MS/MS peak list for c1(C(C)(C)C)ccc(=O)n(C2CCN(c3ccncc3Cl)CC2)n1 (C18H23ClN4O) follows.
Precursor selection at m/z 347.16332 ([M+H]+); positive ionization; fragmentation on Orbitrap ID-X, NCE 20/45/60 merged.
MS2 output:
347.16294 (999) [C18H24ClN4O+]
141.02122 (390) [C6H6ClN2+]
195.06826 (191) [C10H12ClN2+]
153.10211 (134) [C8H13N2O+]
219.14936 (114) [C13H19N2O+]
67.05406 (114) [C5H7+]
191.11776 (113) [C11H15N2O+]
163.12287 (30) [C10H15N2+]
